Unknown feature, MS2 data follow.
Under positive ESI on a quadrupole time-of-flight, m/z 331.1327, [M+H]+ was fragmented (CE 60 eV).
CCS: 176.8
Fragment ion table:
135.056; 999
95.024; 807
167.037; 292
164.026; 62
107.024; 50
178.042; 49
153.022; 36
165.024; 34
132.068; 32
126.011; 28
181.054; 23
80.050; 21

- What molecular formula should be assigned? C17H19ClN4O
- Predicted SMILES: CN1CCCN(C(=O)c2cnn(C3CC3)c2)c2cc(Cl)ccc21
- What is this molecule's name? 7-chloro-5-(1-cyclopropyl-1H-pyrazole-4-carbonyl)-1-methyl-2,3,4,5-tetrahydro-1H-1,5-benzodiazepine
